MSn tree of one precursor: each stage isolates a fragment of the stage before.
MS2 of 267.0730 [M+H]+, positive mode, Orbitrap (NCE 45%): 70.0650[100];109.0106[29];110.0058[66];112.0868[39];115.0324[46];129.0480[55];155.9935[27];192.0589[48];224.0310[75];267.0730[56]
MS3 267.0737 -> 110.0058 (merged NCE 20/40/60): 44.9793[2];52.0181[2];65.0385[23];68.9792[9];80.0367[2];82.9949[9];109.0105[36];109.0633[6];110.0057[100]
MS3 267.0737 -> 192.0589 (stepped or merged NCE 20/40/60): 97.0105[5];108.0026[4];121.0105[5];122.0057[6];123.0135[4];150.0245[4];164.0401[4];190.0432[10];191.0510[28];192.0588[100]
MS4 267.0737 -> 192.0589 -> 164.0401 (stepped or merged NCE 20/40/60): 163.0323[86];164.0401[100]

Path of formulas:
C11H15N4S2+ -(C6H11N3S)-> C5H4NS+
C11H15N4S2+ -(C2H5NS)-> C9H10N3S+ -(CH2N)-> C8H8N2S+
{"formula": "C11H14N4S2", "name": "ZERENEX ZXG007313", "smiles": "s1cccc1C1=NN=C(N2CCNCC2)SC1"}
